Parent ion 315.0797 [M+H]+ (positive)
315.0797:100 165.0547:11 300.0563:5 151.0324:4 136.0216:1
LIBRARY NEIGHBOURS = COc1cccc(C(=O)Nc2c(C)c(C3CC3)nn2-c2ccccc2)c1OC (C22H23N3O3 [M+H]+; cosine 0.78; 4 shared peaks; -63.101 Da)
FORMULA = C16H14N2O3S
RDBE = 11
SMILES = O=C(Nc1ccc2ncsc2c1)c1cccc(OC)c1OC
INSTRUMENT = Orbitrap ID-X
COLLISION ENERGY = NCE 20
